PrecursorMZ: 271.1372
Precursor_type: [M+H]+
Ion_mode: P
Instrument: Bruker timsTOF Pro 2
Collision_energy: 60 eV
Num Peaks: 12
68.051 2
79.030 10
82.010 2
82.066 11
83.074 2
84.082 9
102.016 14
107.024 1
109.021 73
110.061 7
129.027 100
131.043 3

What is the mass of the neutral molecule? 270.1292
Possible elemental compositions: C11H23FO4S (-0.7 ppm), C9H17F3N4O2 (-1.6 ppm), C12H16F2N4O (+2.6 ppm), C15H15FN4 (+6.8 ppm); 18 CHNOPSFCl formulas within 10 ppm
Which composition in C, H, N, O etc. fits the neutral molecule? C12H16F2N4O
Major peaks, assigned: 129.027 C5H3F2N2+; 110.061 C6H8NO+; 84.082 C5H10N+; 82.066 C5H8N+
Hallmark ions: 84.082 = tetrahydropyridinium (piperidine type)
Identify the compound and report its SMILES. CNC1CCCN(C(=O)c2cc(C(F)F)ncn2)C1
Exam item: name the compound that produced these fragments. 1-[6-(difluoromethyl)pyrimidine-4-carbonyl]-N-methylpiperidin-3-amine
